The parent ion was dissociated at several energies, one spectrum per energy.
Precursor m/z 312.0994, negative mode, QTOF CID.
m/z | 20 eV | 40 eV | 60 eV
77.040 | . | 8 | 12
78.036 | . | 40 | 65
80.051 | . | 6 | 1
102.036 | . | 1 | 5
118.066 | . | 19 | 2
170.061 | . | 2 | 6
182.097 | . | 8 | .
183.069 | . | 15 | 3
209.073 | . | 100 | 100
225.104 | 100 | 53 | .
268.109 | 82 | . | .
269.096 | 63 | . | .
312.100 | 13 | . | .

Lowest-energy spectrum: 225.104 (C14H13N2O-) on top. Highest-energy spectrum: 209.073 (C13H9N2O-) on top.
Question: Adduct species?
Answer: [M-H]-
Question: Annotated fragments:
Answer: 269.096 C15H13N2O3-, 268.109 C15H14N3O2-, 225.104 C14H13N2O-, 209.073 C13H9N2O-, 118.066 C8H8N-, 78.036 C5H4N-, 77.040 C6H5-
Question: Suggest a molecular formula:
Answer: C16H15N3O4
Question: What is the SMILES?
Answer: CC(NC(=O)c1ccc(C(=O)O)nc1)(C(N)=O)c1ccccc1
